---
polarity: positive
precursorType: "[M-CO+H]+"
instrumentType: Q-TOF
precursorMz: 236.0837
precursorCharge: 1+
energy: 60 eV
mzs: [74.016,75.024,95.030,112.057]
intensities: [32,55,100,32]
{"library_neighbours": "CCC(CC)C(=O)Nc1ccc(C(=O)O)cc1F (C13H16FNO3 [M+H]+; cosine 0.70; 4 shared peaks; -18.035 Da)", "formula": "C12H10FN3O3", "fragments": "112.057 C6H7FN+; 95.030 C6H4F+", "smiles": "Cc1conc1NC(=O)C(=O)Nc1cccc(F)c1"}
